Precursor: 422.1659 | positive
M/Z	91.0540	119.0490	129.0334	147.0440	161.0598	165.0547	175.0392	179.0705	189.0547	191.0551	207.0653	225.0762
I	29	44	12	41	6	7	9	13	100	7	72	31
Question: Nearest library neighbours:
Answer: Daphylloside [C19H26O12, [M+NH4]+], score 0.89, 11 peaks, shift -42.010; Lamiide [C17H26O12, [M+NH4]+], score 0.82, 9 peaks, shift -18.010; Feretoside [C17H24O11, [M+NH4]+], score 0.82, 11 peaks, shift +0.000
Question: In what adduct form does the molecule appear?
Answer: [M+NH4]+
Question: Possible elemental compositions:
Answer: C17H24O11 (+0.5 ppm), C19H18F6N2O (-0.6 ppm), C12H25ClN4O9 (+2.6 ppm); 81 CHNOPSFCl formulas within 5 ppm
Question: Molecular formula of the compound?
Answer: C17H24O11
Question: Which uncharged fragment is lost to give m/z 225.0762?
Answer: C6H15NO6
Question: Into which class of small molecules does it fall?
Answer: Terpene glycosides
Question: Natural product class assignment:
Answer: Terpenoids; Monoterpenoids; Iridoids monoterpenoids
Question: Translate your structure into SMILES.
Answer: OC1C(CO)OC(OC2OC=C(C(=O)OC)C3(O)CC=C(CO)C23)C(O)C1O
Question: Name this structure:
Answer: Theviridoside
Question: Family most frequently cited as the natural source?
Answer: Apocynaceae
Question: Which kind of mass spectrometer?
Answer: Orbitrap ID-X
Question: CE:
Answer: merged NCE 15/20/60
